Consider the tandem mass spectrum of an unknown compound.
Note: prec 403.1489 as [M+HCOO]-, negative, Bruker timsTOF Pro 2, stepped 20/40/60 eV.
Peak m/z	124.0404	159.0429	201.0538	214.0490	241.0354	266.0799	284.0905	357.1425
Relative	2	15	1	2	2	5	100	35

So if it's [M+HCOO]-, the molecule itself is 403.1489 - 44.9982 = 358.1507 Da.
72 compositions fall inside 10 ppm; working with C17H21F3N2O3 (+0.8 ppm; RDBE 7).
Main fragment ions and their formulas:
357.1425 C17H20F3N2O3-, loss of formic acid from the adduct (CH2O2)
284.0905 C14H13F3NO2-, loss of C4H9NO3
266.0799 C14H11F3NO-, loss of C4H11NO4
159.0429 C8H6F3-, loss of C10H16N2O5
Fragmentation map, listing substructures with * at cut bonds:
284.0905 *C1(O)CCCN(C(=O)c2ccc(C(F)(F)F)cc2C)C1
266.0799 *C1(*)CCCN(C(=O)c2ccc(C(F)(F)F)cc2C)C1
159.0429 *c1ccc(C(F)(F)F)cc1C
These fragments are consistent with 2-{3-hydroxy-1-[2-methyl-4-(trifluoromethyl)benzoyl]piperidin-3-yl}-N-methylacetamide, C17H21F3N2O3 (CNC(=O)CC1(O)CCCN(C(=O)c2ccc(C(F)(F)F)cc2C)C1).
